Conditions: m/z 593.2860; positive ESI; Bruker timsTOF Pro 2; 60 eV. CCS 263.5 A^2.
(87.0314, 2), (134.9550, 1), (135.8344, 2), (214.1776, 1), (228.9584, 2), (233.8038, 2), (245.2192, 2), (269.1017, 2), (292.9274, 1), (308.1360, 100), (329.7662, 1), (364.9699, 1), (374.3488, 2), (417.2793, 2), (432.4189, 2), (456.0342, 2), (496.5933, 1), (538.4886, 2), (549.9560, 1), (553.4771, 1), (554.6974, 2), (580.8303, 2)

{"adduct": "[2M+Na]+", "formula": "C16H19N3O2"}
